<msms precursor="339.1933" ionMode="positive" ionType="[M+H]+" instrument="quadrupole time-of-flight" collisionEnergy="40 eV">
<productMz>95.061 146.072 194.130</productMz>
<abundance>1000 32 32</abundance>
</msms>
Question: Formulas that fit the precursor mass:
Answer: C10H24ClFN10 (+0.7 ppm), C18H22N6O (+1.5 ppm), C20H28F2S (-5.8 ppm); 36 CHNOPSFCl formulas within 10 ppm
Question: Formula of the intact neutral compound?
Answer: C18H22N6O
Question: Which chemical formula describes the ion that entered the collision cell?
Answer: C18H23N6O+
Question: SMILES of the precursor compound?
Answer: COC1CC(c2nc(-c3cccnc3)c[nH]2)N(Cc2cnn(C)c2)C1
